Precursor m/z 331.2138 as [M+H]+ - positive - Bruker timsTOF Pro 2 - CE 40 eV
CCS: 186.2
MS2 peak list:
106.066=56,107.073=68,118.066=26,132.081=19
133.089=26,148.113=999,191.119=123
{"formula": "C18H26N4O2", "smiles": "Cc1cccnc1C(NC(=O)N1CC(=O)N(CC2CC2)C1)C(C)C"}
